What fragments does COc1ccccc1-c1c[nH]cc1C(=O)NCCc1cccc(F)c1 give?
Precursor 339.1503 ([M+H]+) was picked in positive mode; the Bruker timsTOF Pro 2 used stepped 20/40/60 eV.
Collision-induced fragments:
103.0547 8 C8H7+
159.0685 24
172.0767 8
174.0921 49
185.0480 60
200.0712 100 C12H10NO2+
339.1508 29 C20H20FN2O2+
CCS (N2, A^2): 178.8
